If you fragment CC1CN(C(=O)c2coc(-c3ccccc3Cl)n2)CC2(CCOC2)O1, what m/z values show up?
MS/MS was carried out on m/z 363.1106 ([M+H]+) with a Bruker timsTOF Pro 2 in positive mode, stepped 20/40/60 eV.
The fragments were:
m/z (Th)	RA	Ion
150.0108	1.00	C8H5ClN+
363.1109	0.97	C18H20ClN2O4+
83.0503	0.90	C5H7O+
206.0009	0.66	C10H5ClNO2+
263.0590	0.65	C13H12ClN2O2+
178.0068	0.21	C9H5ClNO+
122.9999	0.14
293.0693	0.13	C14H14ClN2O3+
